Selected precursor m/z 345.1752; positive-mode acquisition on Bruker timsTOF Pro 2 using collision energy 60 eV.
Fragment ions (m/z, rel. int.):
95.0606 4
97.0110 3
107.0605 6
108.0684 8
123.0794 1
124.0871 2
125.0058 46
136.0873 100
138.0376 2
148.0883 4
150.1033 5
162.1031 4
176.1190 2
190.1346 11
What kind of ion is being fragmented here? [M+H]+. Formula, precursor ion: C18H25N4OS+. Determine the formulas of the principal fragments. 190.1346 C11H16N3+; 136.0873 C7H10N3+; 125.0058 C6H5OS+; 108.0684 C6H8N2+; 107.0605 C6H7N2+. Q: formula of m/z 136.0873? C7H10N3+. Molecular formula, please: C18H24N4OS. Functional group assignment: amide; aniline nitrogen; piperidine; thiophene; pyrimidine. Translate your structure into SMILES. Cc1cc(N2CCC(N(C)C(=O)c3sccc3C)CC2)nc(C)n1. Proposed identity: N-[1-(2,6-dimethylpyrimidin-4-yl)piperidin-4-yl]-N,3-dimethylthiophene-2-carboxamide.
